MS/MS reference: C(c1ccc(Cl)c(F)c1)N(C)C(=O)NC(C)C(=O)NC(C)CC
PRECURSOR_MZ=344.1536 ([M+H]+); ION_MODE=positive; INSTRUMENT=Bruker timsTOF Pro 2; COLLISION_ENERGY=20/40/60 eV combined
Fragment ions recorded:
<pre>
87.055: 2
88.039: 3
107.030: 4
115.051: 6
143.006: 100
171.114: 9
174.048: 3
200.027: 4
243.070: 25
271.065: 18
</pre>
